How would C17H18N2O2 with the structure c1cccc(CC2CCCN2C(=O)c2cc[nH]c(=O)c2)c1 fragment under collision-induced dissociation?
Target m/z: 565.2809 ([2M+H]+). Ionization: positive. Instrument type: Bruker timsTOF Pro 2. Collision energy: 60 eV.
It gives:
productMz: [283.143, 191.082, 151.051, 145.102, 122.024, 91.057]
y: [60, 20, 19, 23, 100, 11]
CCS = 290.6
